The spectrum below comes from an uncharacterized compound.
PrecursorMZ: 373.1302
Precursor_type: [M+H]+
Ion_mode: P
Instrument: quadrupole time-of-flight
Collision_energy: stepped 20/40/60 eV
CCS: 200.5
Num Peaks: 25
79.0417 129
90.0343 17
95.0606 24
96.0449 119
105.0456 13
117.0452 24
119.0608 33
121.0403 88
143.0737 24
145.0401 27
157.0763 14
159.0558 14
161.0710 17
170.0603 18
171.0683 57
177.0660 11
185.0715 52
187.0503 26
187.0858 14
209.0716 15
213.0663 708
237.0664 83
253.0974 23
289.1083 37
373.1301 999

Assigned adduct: [M+H]+. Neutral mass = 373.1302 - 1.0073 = 372.1229 Da.
The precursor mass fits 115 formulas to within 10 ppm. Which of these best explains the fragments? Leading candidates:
C14H16N10OS 0.0 ppm, 98%
C18H17FN4O4 -1.2 ppm, 98%
C12H18FN8O3P +1.5 ppm, 100%
C21H16N4O3 +1.8 ppm, 99%
Fragment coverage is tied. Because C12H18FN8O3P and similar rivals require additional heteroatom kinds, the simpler C21H16N4O3 is chosen (+1.8 ppm; RDBE 16).
Consistent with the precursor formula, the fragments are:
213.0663 C12H9N2O2+, loss of C9H8N2O
185.0715 C11H9N2O+, loss of C10H8N2O2
119.0608 C7H7N2+, loss of C14H10N2O3
96.0449 C5H6NO+, loss of C16H11N3O2
79.0417 C5H5N+, loss of C16H12N3O3
Possible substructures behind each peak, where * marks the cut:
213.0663 *C(=O)Nc1ccc(Oc2ccncc2)cc1
185.0715 *Nc1ccc(Oc2ccncc2)cc1
96.0449 *Oc1ccncc1
Spectrum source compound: Cc1onc(-c2ccncc2)c1C(=O)Nc1ccc(Oc2ccncc2)cc1, C21H16N4O3.
